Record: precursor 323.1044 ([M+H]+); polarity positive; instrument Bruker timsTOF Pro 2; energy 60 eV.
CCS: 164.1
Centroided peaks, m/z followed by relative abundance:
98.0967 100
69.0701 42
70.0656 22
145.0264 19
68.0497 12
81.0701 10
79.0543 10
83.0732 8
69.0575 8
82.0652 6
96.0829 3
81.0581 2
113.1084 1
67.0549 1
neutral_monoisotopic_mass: 322.0963
What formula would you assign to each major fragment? 145.0264 C7H4F3+, 98.0967 C6H12N+, 70.0656 C4H8N+, 69.0701 C5H9+, 68.0497 C4H6N+
What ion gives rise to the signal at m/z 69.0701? C5H9+
Formula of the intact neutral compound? C13H17F3N2O2S
Structural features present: secondary amine; sulfonamide; benzene ring; piperidine; trifluoromethyl
Canonical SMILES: CC1CCNCC1NS(=O)(=O)c1ccccc1C(F)(F)F
